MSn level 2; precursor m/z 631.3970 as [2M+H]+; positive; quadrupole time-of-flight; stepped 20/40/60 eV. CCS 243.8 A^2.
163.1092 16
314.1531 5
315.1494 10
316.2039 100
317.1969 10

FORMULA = C18H25N3O2
FRAGMENTS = 316.2039 C18H26N3O2+
